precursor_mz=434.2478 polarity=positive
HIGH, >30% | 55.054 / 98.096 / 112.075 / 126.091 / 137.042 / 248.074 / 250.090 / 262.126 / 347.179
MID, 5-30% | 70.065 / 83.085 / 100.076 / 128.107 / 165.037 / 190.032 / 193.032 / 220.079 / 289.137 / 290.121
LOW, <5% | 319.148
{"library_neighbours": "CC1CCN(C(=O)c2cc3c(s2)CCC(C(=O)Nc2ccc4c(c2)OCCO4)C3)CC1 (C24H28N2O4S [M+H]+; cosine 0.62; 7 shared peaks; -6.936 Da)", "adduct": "[M+H]+", "neutral_mass": "433.2399", "formula": "C23H35N3O3S", "smiles": "O=C(NCCCN1CCOCC1)C1CCc2sc(C(=O)N3CCCCCC3)cc2C1", "name": "2-(AZEPANE-1-CARBONYL)-N-[3-(MORPHOLIN-4-YL)PROPYL]-4,5,6,7-TETRAHYDRO-1-BENZOTHIOPHENE-5-CARBOXAMIDE", "instrument": "Orbitrap ID-X", "collision_energy": "NCE 60"}
